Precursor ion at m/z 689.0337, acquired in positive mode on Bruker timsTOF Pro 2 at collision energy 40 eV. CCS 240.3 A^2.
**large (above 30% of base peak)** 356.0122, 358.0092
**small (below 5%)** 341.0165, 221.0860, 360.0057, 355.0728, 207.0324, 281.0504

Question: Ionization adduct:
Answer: [2M+Na]+
Question: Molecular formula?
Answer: C16H12ClNO3S
